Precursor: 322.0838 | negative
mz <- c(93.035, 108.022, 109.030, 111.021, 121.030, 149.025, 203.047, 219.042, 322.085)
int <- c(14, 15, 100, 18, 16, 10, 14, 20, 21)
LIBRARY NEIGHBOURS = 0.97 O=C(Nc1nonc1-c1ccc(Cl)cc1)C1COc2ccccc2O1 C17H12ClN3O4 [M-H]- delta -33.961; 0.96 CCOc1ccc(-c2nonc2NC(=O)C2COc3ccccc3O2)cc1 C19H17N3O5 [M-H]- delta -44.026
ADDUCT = [M-H]-
FORMULA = C17H13N3O4
FRAGMENTS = 121.030 C7H5O2-; 109.030 C6H5O2-; 93.035 C6H5O-
GROUPS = amide; benzene ring
SMILES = O=C(Nc1nonc1-c1ccccc1)C1COc2ccccc2O1
INSTRUMENT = Bruker timsTOF Pro 2
COLLISION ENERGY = stepped 20/40/60 eV
CCS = 173.9
